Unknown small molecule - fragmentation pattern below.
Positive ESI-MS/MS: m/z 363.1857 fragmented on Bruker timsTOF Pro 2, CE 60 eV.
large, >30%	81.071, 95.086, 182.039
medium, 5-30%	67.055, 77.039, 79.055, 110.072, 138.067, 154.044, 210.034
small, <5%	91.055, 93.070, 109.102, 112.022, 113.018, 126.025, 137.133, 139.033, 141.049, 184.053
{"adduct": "[M+H]+", "formula": "C18H26N4O2S", "smiles": "CC1(C)C2CCC1(C)C(NC(=O)Cc1csc(N3CCNC3=O)n1)C2", "name": "2-[2-(2-oxoimidazolidin-1-yl)-1,3-thiazol-4-yl]-N-{1,7,7-trimethylbicyclo[2.2.1]heptan-2-yl}acetamide"}
